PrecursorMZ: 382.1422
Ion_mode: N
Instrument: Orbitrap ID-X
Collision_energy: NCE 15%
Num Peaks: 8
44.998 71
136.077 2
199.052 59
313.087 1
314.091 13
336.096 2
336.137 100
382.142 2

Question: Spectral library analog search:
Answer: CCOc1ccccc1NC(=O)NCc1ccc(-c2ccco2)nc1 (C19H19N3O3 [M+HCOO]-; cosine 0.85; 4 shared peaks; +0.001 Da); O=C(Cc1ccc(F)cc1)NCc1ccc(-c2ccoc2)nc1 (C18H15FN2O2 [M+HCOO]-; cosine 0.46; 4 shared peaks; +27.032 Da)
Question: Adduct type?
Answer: [M+HCOO]-
Question: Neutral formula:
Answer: C19H19N3O3
Question: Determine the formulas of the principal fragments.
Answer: 336.137 C19H18N3O3-; 199.052 C11H7N2O2-
Question: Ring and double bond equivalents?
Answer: 12
Question: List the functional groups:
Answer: urea, benzene ring, pyridine, furan
Question: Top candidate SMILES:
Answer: CCOc1ccc(NC(=O)NCc2ccnc(-c3ccco3)c2)cc1
